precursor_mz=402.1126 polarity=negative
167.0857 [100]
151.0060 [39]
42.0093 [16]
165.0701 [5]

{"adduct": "[M-H]-", "neutral_mass": "403.1200", "formula": "C22H18ClN5O", "smiles": "O=C(NCc1nnnn1-c1ccc(Cl)cc1)C(c1ccccc1)c1ccccc1", "instrument": "Orbitrap ID-X", "collision_energy": "NCE 60%"}
